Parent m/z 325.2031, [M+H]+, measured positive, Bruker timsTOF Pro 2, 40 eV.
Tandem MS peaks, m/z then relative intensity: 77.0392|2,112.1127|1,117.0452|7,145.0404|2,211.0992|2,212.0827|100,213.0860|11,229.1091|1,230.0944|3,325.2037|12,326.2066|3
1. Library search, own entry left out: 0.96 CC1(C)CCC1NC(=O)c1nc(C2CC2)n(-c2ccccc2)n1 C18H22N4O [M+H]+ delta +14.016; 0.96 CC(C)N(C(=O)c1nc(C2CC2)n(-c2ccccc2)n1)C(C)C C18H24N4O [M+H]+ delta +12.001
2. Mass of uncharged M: 324.1950
3. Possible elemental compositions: C16H33FOS2 (+0.4 ppm), C19H24N4O (+2.5 ppm), C17H29N2O2P (-2.6 ppm), C13H26F2N4O3 (-4.5 ppm); 24 CHNOPSFCl formulas within 10 ppm
4. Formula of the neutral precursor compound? C19H24N4O
5. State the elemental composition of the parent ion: C19H25N4O+
6. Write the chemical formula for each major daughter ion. 212.0827 C12H10N3O+
7. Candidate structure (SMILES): O=C(c1nc(C2CC2)n(-c2ccccc2)n1)N1CCCCCCC1
